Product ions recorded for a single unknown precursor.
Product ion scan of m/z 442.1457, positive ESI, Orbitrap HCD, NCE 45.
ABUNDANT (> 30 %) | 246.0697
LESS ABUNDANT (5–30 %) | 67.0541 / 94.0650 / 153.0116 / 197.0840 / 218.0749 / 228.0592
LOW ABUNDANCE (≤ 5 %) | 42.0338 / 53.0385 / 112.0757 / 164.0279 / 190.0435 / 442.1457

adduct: [M+H]+
neutral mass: 441.1390
formula: C22H24ClN5OS
smiles: C1CN(C(=O)C2CCCN(c3nc4cccnc4s3)C2)CCN1c1cccc(Cl)c1
name: 1-(3-CHLOROPHENYL)-4-(1-{[1,3]THIAZOLO[5,4-B]PYRIDIN-2-YL}PIPERIDINE-3-CARBONYL)PIPERAZINE
